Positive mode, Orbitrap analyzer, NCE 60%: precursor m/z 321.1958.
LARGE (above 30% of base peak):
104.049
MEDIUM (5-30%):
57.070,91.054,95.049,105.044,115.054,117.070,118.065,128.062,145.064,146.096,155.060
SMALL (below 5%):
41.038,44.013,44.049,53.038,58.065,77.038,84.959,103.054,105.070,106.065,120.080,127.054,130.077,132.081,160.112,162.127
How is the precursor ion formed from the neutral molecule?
[M+H]+
Which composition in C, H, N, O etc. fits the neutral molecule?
C21H24N2O
Putative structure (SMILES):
CC(C)CC(=NNC(=O)C1CC1c1ccccc1)c1ccccc1
